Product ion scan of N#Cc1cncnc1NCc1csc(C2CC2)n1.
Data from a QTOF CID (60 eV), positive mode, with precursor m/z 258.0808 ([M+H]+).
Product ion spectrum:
- above 30% of base peak: 70.9961
- 5-30%: 68.0510	77.0392	137.0282 [C7H7NS+]	138.0369 [C7H8NS+]
- below 5%: 94.0401 [C4H4N3+]	98.0060 [C4H4NS+]	104.0486	105.0569	136.0211 [C7H6NS+]
CCS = 161.9
